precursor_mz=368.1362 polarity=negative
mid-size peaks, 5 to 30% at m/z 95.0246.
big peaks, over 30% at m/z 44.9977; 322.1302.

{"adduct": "[M+HCOO]-", "formula": "C17H17N5O2", "smiles": "Cn1nc(-c2ccccc2)cc1C(=O)NCCn1ncccc1=O", "instrument": "Orbitrap ID-X", "collision_energy": "NCE 15"}
